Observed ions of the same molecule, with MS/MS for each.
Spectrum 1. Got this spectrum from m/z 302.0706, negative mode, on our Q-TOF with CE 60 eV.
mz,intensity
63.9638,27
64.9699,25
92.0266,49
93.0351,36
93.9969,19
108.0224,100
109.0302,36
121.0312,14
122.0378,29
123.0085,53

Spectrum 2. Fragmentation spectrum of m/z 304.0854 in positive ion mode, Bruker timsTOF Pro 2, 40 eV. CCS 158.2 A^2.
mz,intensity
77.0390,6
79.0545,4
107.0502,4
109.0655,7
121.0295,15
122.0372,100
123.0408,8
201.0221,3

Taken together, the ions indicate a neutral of 303.0779 from 302.0706 as [M-H]-; 303.0781 from 304.0854 as [M+H]+.
1. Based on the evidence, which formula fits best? C12H17NO6S
2. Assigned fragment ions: from the [M-H]- precursor, 122.0378 C7H6O2-; 93.0351 C6H5O-; 92.0266 C6H4O-; 64.9699 HO2S-; 63.9638 O2S-
3. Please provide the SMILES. COc1c(OC)cccc1S(=O)(=O)N(C)CCC(=O)O
